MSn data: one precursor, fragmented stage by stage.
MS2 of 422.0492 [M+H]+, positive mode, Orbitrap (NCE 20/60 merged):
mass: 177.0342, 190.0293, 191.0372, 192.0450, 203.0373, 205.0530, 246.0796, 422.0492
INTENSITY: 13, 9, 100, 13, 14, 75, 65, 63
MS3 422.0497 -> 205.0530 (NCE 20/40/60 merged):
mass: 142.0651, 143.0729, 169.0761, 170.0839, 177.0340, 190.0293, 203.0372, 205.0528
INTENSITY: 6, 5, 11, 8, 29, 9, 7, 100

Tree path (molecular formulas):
C19H18Cl2N3O2S+ -(C8H8ClNO2S)-> C11H10ClN2+
Determine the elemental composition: C19H17Cl2N3O2S
Enter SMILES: O=S(=O)(c1ccc(Cl)cc1)N1CCN(c2ccnc3cc(Cl)ccc23)CC1
